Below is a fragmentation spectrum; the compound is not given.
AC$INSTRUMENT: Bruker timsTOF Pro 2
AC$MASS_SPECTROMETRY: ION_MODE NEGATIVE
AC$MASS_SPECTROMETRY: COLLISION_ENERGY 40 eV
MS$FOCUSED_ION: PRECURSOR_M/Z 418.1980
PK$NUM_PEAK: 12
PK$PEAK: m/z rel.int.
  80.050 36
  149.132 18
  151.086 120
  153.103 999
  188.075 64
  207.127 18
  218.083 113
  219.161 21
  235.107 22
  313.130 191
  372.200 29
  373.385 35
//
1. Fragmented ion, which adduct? [M+HCOO]-
2. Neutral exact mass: 373.2002
3. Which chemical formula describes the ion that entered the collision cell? C21H28N3O6-
4. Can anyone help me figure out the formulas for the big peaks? 218.083 C12H12NO3-; 153.103 C8H13N2O-; 151.086 C8H11N2O-; 80.050 C5H6N-
5. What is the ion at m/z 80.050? C5H6N-
6. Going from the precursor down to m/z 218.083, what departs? C9H16N2O3
7. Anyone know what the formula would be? C20H27N3O4
8. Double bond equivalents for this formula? 9
9. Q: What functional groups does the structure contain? lactam, urea, benzene ring, piperidine
10. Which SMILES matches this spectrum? c12ccc(C(C)(C)CNC(=O)N3CCCC4C(=O)N(C)CC43)cc1OCO2
